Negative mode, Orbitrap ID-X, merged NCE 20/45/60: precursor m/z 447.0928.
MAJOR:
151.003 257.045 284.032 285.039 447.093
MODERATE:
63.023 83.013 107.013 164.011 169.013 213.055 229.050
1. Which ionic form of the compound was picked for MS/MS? [M-H]-
2. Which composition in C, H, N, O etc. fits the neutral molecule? C21H20O11
3. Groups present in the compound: phenol; alcohol; glycoside; benzene ring
4. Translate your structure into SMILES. c1(-c2ccc(O)cc2)oc2cc(OC3OC(CO)C(O)C(O)C3O)cc(O)c2c(=O)c1O
